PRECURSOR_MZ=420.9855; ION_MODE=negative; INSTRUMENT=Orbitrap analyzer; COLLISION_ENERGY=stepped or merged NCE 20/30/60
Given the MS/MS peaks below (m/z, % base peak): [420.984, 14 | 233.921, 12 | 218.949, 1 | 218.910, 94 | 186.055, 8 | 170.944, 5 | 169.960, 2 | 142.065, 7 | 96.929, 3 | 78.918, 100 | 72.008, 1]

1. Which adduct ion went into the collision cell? [M-H]-
2. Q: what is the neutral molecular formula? C17H15BrN2O4S
3. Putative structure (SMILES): O=C(O)C(Cc1c[nH]c2ccccc12)NS(=O)(=O)c1ccc(Br)cc1
